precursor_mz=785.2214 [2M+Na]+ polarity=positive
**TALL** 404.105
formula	C17H20FN3O4S
instrument	Bruker timsTOF Pro 2
collision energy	40 eV
ccs	277.1
